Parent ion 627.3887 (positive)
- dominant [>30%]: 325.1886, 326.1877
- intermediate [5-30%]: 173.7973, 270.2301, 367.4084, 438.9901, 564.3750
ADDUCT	[2M+Na]+
FORMULA	C18H26N2O2
INSTRUMENT	Bruker timsTOF Pro 2
COLLISION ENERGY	40 eV
CCS	264.7
